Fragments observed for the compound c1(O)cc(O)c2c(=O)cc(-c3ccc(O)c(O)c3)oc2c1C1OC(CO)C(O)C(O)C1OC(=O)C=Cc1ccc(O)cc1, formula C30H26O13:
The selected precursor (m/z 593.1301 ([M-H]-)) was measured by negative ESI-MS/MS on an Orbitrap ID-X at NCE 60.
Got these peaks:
- Strong (>30%): 309.0404, 327.0509
- Medium (5-30%): 299.0559, 297.0402, 133.0291, 357.0613, 285.0402, 298.0480, 284.0324, 339.0513, 119.0497, 175.0032
